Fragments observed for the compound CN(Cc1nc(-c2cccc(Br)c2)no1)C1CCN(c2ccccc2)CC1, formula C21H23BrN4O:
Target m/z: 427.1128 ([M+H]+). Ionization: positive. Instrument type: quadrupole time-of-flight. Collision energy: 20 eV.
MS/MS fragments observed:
Intense: 160.1125 427.1137
Moderate: 203.1547 158.0971 132.0812
Faint: 84.0814
Ion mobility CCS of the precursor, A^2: 185.7
